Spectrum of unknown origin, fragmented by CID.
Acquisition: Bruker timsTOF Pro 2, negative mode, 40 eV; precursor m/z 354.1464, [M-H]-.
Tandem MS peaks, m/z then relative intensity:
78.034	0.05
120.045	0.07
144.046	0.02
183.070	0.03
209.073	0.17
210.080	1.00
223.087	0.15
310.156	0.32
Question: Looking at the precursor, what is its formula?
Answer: C19H20N3O4-
Question: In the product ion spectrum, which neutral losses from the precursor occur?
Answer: CO2 (carbon dioxide) to 310.156
Question: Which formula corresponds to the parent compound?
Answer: C19H21N3O4
Question: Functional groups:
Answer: carboxylic acid, amide, tertiary amine, benzene ring, pyridine, morpholine
Question: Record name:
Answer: 5-{[2-(morpholin-4-yl)-1-phenylethyl]carbamoyl}pyridine-2-carboxylic acid
Question: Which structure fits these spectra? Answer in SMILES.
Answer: O=C(NC(CN1CCOCC1)c1ccccc1)c1ccc(C(=O)O)nc1
